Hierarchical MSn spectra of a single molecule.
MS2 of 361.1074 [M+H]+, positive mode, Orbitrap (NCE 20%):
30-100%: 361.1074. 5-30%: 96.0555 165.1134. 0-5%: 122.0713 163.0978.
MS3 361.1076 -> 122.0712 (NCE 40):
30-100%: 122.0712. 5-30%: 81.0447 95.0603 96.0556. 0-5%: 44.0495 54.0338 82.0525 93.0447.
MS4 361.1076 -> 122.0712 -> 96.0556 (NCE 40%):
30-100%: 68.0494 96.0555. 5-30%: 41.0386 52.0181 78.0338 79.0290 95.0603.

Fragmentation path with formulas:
C15H17N6O3S+ -(C9H9N3O3S)-> C6H8N3+ -(C2H2)-> C4H6N3+
FORMULA: C15H16N6O3S
SMILES: c1(S(=O)(=O)N2CCN(c3cccnn3)CC2)ccc2[nH]c(=O)[nH]c2c1
